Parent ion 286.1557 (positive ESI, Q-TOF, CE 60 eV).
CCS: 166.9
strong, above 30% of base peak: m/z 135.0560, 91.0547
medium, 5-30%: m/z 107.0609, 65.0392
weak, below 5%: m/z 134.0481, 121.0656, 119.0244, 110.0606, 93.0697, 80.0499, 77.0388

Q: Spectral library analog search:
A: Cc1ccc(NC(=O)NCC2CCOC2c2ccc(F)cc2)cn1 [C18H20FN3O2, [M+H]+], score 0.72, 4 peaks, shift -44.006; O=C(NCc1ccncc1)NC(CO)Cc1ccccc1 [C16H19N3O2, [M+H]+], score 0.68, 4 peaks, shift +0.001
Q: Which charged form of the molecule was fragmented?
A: [M+NH4]+
Q: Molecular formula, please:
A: C13H17FN2O3
Q: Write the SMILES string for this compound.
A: C(N)(=O)CN(CCOC)C(=O)Cc1ccc(F)cc1
Q: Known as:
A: 2-[2-(4-fluorophenyl)-N-(2-methoxyethyl)acetamido]acetamide
